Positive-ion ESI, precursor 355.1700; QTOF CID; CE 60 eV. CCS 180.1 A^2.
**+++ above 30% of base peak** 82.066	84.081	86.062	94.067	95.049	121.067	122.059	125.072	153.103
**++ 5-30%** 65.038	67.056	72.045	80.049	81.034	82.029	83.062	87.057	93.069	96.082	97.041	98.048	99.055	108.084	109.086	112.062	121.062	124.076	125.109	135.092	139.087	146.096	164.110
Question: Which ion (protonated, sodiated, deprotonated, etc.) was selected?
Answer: [M+H]+
Question: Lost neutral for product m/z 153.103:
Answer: C9H14O3S
Question: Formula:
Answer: C17H26N2O4S
Question: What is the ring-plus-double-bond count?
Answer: 6
Question: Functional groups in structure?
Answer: urea, morpholine, furan
Question: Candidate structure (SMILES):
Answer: C1CCC1(CNC(=O)N1CCOCC1c1ccc(CC)o1)S(C)=O
